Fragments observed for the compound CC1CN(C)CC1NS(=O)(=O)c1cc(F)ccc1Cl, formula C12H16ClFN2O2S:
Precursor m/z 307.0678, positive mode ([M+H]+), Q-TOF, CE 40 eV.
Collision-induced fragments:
Peak m/z: 98.0966,83.0728,96.0810,82.0651,99.0945,68.0497,307.0698,70.0651
Relative intensity: 1000,392,327,254,206,51,41,37
